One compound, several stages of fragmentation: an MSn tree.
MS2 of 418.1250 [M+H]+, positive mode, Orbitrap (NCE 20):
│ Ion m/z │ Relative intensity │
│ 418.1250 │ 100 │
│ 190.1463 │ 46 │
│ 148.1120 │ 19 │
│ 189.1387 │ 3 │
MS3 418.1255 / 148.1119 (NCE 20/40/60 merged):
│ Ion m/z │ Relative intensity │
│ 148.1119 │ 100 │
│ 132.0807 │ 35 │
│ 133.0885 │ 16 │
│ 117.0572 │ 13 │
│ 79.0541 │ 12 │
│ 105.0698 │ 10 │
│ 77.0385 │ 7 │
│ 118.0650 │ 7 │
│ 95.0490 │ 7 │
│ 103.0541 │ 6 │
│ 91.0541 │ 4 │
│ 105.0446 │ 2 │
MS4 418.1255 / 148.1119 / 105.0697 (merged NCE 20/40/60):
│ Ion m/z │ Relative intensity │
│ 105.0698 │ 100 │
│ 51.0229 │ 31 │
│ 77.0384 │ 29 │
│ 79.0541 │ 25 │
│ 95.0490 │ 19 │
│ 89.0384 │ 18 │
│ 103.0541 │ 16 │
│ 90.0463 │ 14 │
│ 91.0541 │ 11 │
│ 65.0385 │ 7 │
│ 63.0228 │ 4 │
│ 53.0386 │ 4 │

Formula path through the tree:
C20H24N3O3S2+, minus C10H10N2O3S2 gives C10H14N+, minus C2H5N gives C8H9+
- Chemical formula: C20H23N3O3S2
- Annotation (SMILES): O=S(=O)(c1cc(-c2cc(C)no2)cs1)N1CCN(c2ccc(C)cc2C)CC1
- What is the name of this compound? 1-(2,4-DIMETHYLPHENYL)-4-{[4-(3-METHYL-1,2-OXAZOL-5-YL)THIOPHEN-2-YL]SULFONYL}PIPERAZINE
